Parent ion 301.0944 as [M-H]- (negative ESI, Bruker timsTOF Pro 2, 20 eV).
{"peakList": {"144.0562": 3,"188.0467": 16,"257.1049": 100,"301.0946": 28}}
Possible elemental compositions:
C14H14N4O4 (+0.6 ppm), C12H22ClF2O2P (+0.9 ppm), C14H20ClFN2S (-1.0 ppm), C16H21Cl2F (+4.1 ppm), C10H22O8S (-6.2 ppm); 46 CHNOPSFCl formulas within 10 ppm
Predicted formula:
C14H14N4O4
Loss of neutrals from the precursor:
CO2 (carbon dioxide) to 257.1049
What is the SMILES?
O=C(O)C1COCCN1C(=O)c1cccc(-c2ncn[nH]2)c1
Assigned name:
4-[3-(1H-1,2,4-triazol-5-yl)benzoyl]morpholine-3-carboxylic acid
